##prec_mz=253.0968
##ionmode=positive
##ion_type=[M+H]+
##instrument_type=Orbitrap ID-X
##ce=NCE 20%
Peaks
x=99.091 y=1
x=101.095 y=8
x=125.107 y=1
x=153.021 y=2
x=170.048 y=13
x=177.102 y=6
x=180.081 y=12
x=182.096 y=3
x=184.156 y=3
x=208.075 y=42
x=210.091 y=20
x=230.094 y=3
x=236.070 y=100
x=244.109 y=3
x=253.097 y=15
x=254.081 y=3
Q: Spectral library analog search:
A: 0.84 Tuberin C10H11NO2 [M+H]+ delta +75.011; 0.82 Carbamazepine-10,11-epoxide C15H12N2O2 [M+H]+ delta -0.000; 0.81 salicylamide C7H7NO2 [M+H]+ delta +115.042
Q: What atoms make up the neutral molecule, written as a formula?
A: C15H12N2O2
Q: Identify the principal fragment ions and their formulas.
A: 236.070 C15H10NO2+; 210.091 C14H12NO+; 208.075 C14H10NO+; 180.081 C13H10N+
Q: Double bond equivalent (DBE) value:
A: 11
Q: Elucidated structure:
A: NC(=O)N1c2ccccc2CC(=O)c2ccccc21
Q: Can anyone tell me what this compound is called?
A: Oxcarbazepine
